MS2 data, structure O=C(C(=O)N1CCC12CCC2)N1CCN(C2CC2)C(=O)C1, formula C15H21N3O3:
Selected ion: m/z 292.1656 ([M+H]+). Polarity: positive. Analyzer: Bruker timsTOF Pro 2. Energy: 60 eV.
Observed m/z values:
BIG PEAKS [>30%]: 77.039 [C6H5+]	79.055 [C6H7+]	81.071 [C6H9+]	139.087 [C7H11N2O+]
MID-SIZE PEAKS [5-30%]: 82.066 [C5H8N+]	83.061 [C4H7N2+]	84.082 [C5H10N+]	94.066 [C6H8N+]	96.069 [C5H8N2+]	97.077 [C5H9N2+]	111.092 [C6H11N2+]	115.051 [C4H7N2O2+]
CCS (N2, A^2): 172.0
